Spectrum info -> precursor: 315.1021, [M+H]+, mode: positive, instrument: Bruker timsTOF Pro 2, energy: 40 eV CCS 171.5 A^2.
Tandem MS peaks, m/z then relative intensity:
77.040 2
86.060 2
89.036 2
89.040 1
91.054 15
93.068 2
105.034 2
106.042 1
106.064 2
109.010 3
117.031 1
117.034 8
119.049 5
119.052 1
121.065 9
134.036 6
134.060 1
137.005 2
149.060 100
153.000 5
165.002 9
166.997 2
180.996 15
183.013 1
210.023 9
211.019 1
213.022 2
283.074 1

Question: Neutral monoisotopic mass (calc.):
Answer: 314.0936
Question: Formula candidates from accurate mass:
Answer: C10H19FN2O6S (+0.1 ppm), C8H13F3N6O4 (-0.7 ppm), C15H20Cl2N2O (-1.4 ppm), C13H18N2O5S (+3.8 ppm), C11H15ClF4N4 (+8.6 ppm); 63 CHNOPSFCl formulas within 10 ppm
Question: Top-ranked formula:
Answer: C13H18N2O5S
Question: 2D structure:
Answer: N(CCC(=O)NC)S(=O)(=O)c1cccc(C(=O)OC)c1C
Question: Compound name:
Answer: methyl 2-methyl-3-{[2-(methylcarbamoyl)ethyl]sulfamoyl}benzoate
